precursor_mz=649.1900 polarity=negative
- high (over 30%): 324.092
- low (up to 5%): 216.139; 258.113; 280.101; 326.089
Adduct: [2M-H]-
Formula: C15H19NO5S
Precursor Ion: C30H37N2O10S2-
Smiles: O=C(CCc1ccc(C(=O)O)cc1)NCC1CCS(=O)(=O)C1
Name: 4-(2-{[(1,1-dioxo-1lambda6-thiolan-3-yl)methyl]carbamoyl}ethyl)benzoic acid
Instrument: Bruker timsTOF Pro 2
Collision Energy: 40 eV
Ccs: 241.0
